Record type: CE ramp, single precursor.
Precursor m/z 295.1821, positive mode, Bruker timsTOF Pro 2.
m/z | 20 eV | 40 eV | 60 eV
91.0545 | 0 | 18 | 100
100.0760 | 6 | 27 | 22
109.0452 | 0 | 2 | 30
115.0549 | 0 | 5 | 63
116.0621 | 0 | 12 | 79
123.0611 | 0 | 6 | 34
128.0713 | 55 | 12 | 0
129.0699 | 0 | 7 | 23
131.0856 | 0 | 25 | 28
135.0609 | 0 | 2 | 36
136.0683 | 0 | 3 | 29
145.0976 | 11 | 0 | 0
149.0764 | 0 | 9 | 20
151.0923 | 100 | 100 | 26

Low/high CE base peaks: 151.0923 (C10H12F+) / 91.0545 (C7H7+).
Adduct: [M+H]+
Fragments: 151.0923 C10H12F+; 149.0764 C10H10F+; 145.0976 C6H13N2O2+; 136.0683 C9H9F+; 135.0609 C9H8F+; 131.0856 C10H11+; 129.0699 C10H9+; 128.0713 C6H10NO2+
Formula: C16H23FN2O2
Smiles: CNC(=O)CCCC(=O)NC(C)c1cc(C)c(F)c(C)c1
Name: N'-[1-(4-fluoro-3,5-dimethylphenyl)ethyl]-N-methylpentanediamide
